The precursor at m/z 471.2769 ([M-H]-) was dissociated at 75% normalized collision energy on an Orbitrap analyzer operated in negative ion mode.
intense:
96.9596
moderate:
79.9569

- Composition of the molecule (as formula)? C25H44O6S
- Assign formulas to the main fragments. 96.9596 HO4S-, 79.9569 O3S-
- Anything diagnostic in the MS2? 96.9596 = hydrogen sulfate, 79.9569 = SO3 radical anion
- Annotation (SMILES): CCC1C(O)C2C3CCC(C(C)CCOS(=O)(=O)O)C3(C)CCC2C2(C)CCC(O)CC12
